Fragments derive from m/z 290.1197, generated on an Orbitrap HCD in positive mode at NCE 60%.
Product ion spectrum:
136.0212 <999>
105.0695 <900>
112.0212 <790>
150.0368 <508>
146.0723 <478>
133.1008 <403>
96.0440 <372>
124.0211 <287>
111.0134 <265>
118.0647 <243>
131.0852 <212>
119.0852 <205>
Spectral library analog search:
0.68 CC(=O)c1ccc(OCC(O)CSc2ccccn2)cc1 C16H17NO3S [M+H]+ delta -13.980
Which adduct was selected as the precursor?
[M+H]+
Neutral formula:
C16H19NO2S
Which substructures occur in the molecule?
alcohol; thioether; benzene ring; pyridine
Give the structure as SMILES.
Cc1cccc(C)c1OCC(O)CSc1ccccn1
